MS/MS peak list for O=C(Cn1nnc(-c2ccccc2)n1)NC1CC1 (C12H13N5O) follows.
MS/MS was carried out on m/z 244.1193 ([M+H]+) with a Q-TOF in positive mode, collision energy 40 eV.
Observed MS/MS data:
[104.0499,85] [98.0605,12] [C5H8NO+] [89.0405,3] [77.0389,8] [C6H5+] [70.0650,100] [C4H8N+] [68.0505,10] [C4H6N+]
CCS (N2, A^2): 157.7
